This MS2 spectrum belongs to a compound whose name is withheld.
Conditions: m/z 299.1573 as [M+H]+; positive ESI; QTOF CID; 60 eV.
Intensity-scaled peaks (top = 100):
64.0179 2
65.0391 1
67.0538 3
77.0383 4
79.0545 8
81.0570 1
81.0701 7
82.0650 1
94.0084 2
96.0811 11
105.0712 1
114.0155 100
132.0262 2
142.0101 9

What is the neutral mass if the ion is [M+H]+? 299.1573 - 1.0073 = 298.1500 Da.
We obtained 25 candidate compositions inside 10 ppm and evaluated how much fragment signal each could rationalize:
C10H18N8O3 -0.5 ppm, 99%
C15H20F2N2O2 +2.5 ppm, 100%
C11H27N2O3PS +6.8 ppm, 88%
C10H23FN4O3S +8.5 ppm, 83%
m/z 94.0084 unexplained by C10H18N8O3; explained by C15H20F2N2O2 as C5HFN+.
C15H20F2N2O2 explains the most fragment signal, so it is taken as the formula (+2.5 ppm, 6 rings plus double bonds).
Fragment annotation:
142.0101 C6H2F2NO+, loss of C9H19NO
114.0155 C5H2F2N+, loss of C10H19NO2
96.0811 C6H10N+, loss of C9H11F2NO2
81.0701 C6H9+, loss of C9H12F2N2O2
79.0545 C6H7+, loss of C9H14F2N2O2
Portions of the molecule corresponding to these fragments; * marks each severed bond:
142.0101 *C(=O)c1ncc(F)cc1F
114.0155 *c1ncc(F)cc1F
We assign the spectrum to [1-(3,5-difluoropyridine-2-carbonyl)-2-(2-methylpropyl)pyrrolidin-2-yl]methanol, formula C15H20F2N2O2, SMILES CC(C)CC1(CO)CCCN1C(=O)c1ncc(F)cc1F.
